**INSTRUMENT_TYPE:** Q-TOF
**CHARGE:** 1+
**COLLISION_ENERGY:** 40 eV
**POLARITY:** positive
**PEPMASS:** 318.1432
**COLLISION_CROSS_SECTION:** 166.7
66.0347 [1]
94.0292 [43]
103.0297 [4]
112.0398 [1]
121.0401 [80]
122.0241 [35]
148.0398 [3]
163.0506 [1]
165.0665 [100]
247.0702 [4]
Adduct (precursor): [M+H]+. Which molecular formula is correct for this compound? C14H18F3N3O2. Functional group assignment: amide, tertiary amine, pyridine, piperazine, trifluoromethyl. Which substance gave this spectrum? 6-[2,2-dimethyl-4-(2,2,2-trifluoroethyl)piperazine-1-carbonyl]-1,2-dihydropyridin-2-one. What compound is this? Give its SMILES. CC1(C)CN(CC(F)(F)F)CCN1C(=O)c1cccc(=O)[nH]1.
